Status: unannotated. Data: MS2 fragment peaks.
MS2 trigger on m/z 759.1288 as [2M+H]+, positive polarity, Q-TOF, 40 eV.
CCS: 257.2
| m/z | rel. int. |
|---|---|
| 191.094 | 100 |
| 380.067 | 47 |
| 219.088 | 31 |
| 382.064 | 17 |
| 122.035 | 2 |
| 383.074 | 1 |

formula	C16H15Cl2N5O2
smiles	Nc1nccnc1C(=O)N1CCCC1C(=O)Nc1cc(Cl)cc(Cl)c1
name	1-(3-aminopyrazine-2-carbonyl)-N-(3,5-dichlorophenyl)pyrrolidine-2-carboxamide
